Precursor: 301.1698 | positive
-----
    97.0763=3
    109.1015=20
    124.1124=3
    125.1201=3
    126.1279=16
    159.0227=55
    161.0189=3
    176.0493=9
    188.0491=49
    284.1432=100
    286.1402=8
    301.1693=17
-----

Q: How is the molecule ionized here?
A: [M+H]+
Q: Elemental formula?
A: C13H24N4O2S
Q: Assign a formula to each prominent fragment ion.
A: 284.1432 C13H22N3O2S+; 188.0491 C6H10N3O2S+; 126.1279 C8H16N+; 124.1124 C8H14N+; 109.1015 C8H13+
Q: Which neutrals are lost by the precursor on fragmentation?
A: H3N (ammonia) to 284.1432
Q: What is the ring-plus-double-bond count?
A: 4
Q: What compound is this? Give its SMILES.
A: Cc1n[nH]c(C)c1S(=O)(=O)NCC1(N)CCCCCC1
Q: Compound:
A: N-[(1-aminocycloheptyl)methyl]-3,5-dimethyl-1H-pyrazole-4-sulfonamide
Q: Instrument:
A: Bruker timsTOF Pro 2
Q: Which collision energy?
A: 20 eV
Q: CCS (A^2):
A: 172.7
